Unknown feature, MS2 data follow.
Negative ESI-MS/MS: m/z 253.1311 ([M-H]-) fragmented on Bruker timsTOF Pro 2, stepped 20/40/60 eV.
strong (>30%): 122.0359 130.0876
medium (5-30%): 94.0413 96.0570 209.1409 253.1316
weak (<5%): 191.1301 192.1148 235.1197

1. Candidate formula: C11H18N4O3
2. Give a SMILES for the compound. Cc1n[nH]c(CC(=O)NC(CC(C)C)C(=O)O)n1
